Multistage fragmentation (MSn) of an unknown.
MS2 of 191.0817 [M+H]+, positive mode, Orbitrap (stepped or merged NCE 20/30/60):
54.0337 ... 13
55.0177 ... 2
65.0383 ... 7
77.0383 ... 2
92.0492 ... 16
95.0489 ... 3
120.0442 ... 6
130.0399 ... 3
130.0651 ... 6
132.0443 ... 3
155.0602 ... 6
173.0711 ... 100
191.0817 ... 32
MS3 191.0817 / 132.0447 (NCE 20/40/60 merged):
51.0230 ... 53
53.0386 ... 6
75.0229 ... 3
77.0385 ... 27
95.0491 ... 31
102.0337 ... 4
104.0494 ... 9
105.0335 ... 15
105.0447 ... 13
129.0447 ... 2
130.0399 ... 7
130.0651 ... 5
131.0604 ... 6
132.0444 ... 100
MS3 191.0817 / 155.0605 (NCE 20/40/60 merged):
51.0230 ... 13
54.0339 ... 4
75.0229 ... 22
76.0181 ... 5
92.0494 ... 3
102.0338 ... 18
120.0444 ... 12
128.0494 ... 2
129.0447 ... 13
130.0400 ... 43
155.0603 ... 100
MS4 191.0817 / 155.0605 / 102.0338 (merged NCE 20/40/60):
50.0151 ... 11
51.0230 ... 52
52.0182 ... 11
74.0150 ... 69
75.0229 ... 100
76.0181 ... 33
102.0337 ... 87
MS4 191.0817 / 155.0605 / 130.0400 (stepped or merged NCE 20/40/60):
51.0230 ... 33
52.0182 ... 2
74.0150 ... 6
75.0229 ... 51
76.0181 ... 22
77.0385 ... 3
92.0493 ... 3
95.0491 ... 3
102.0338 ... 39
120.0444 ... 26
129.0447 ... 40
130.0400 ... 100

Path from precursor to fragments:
C10H11N2O2+, minus C2H5NO gives C8H6NO+
C10H11N2O2+, minus H4O2 gives C10H7N2+, minus C3H3N gives C7H4N+
FORMULA	C10H10N2O2
NAME	Chrysogine
SMILES	c1cccc2c(=O)nc(C(C)O)[nH]c12
REPORTED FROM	Penicillium chrysogenum, Gibberella pulicaris and others
